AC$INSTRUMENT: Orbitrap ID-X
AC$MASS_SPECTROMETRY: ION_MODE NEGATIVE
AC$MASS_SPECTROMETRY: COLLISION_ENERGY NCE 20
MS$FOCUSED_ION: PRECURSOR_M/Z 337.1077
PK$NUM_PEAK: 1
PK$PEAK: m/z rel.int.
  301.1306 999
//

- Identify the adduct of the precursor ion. [M+Cl]-
- Formula: C15H18N4O3
- Structure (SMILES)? Cc1oc(C)cc1C(=O)Nc1nn(C)c2c1CC(C)C(=O)N2
